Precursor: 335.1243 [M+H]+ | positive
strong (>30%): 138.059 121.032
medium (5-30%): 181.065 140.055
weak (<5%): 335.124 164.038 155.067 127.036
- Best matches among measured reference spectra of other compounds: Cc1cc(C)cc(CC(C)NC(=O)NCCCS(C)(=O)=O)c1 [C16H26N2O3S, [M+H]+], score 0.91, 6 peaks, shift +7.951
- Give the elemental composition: C14H20F2N2O3S
- Determine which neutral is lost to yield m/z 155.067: C5H12N2O3S
- Give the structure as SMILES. CCC(NC(=O)NCCCS(C)(=O)=O)c1cc(F)ccc1F
- MS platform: Bruker timsTOF Pro 2
- Collision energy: 20 eV
- Collision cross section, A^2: 172.6
